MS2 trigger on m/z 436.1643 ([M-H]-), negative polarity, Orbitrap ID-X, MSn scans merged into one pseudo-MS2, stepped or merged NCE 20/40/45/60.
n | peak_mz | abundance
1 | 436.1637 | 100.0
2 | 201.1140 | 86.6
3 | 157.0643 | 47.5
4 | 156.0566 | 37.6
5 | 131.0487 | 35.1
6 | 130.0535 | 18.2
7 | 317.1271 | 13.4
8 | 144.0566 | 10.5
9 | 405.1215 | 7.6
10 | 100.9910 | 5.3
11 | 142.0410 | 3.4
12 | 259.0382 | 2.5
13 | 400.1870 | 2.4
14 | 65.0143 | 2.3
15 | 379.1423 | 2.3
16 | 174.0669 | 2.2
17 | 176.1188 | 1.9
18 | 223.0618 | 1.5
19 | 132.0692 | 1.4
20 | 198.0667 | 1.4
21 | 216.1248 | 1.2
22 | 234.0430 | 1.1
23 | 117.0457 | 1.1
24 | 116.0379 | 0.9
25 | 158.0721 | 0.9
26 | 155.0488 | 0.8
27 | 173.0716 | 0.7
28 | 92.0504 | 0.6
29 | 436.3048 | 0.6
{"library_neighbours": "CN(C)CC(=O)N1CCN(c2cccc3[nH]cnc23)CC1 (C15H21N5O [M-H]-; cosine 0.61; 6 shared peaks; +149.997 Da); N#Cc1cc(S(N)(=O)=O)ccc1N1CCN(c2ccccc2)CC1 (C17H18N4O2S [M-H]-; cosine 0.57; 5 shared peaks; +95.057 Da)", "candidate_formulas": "C23H27N5S2 (+1.8 ppm), C22H24ClN7O (-3.5 ppm), C21H31Cl2F2NO2 (+3.6 ppm), C18H19F4N9 (+3.7 ppm); 87 CHNOPSFCl formulas within 5 ppm", "formula": "C22H24ClN7O", "precursor_ion": "C22H23ClN7O-", "neutral_losses": "CH5N (methylamine) to 405.1215", "smiles": "CNC(=O)c1ccccc1Nc1nc(Nc2ccc(N3CCNCC3)cc2)ncc1Cl"}
